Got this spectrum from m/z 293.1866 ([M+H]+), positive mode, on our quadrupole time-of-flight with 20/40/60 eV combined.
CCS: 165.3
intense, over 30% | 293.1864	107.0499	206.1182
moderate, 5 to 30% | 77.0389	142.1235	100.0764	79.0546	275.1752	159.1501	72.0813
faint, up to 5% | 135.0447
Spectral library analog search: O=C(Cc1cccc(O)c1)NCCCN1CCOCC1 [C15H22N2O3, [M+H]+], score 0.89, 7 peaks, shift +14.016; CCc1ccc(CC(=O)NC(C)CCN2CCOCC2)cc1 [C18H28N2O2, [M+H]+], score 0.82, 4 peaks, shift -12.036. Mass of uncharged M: 292.1787. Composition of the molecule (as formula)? C16H24N2O3. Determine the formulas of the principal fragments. 275.1752 C16H23N2O2+, 206.1182 C12H16NO2+, 159.1501 C8H19N2O+, 142.1235 C8H16NO+, 107.0499 C7H7O+, 100.0764 C5H10NO+, 79.0546 C6H7+, 77.0389 C6H5+. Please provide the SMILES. CC(CNC(=O)Cc1ccccc1O)CN1CCOCC1.
